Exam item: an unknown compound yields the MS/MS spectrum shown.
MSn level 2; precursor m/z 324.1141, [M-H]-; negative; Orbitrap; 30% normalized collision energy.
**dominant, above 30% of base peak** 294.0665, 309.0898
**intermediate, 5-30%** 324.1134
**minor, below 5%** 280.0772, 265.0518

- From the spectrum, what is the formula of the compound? C18H16FN3O2
- Structural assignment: COc1cc2c(cc1OC)-c1[nH]nc(Nc3cccc(F)c3)c1C2
